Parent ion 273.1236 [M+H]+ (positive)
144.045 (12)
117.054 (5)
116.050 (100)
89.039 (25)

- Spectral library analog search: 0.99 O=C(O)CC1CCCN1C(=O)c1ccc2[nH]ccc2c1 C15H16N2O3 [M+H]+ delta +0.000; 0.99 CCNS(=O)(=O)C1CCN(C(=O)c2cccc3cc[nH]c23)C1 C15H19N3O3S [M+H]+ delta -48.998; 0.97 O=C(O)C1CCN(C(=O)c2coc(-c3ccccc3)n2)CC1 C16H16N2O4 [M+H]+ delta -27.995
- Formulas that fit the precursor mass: C15H16N2O3 (+0.8 ppm), C8H22ClN4O2P (-2.1 ppm), C10H16F4N2O2 (+5.6 ppm), C8H13FN8O2 (+6.5 ppm), C7H21ClN6OS (-8.4 ppm); 28 CHNOPSFCl formulas within 10 ppm
- Chemical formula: C15H16N2O3
- Main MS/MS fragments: 144.045 C9H6NO+; 116.050 C8H6N+
- Name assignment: 1-(1H-indole-5-carbonyl)-3-methylpyrrolidine-3-carboxylic acid
- Structure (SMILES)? CC1(C(=O)O)CCN(C(=O)c2ccc3[nH]ccc3c2)C1
- Which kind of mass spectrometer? Bruker timsTOF Pro 2
- CE: 60 eV
- CCS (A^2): 161.8
